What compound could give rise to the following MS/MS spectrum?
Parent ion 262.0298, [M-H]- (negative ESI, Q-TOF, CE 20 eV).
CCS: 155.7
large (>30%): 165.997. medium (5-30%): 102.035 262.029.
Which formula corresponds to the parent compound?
C11H9N3O3S
Annotation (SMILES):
Cc1cc(NS(=O)(=O)c2cccc(C#N)c2)no1
What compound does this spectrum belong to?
3-cyano-N-(5-methyl-1,2-oxazol-3-yl)benzene-1-sulfonamide
